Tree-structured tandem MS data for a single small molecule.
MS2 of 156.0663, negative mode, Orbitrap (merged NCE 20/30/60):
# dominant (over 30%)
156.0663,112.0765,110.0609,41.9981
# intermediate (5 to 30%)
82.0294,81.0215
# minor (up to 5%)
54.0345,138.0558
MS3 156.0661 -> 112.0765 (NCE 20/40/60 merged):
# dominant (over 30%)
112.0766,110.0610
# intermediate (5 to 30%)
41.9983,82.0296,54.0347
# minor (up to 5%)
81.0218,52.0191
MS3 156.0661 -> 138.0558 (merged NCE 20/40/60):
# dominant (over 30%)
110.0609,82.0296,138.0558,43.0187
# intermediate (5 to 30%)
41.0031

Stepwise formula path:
C7H10NO3- -(CO2)-> C6H10NO-
C7H10NO3- -(H2O)-> C7H8NO2-
{"adduct": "[M-H]-", "formula": "C7H11NO3", "class": "Pyrrolidines", "smiles": "C(CC1CCC(=O)N1)C(=O)O"}
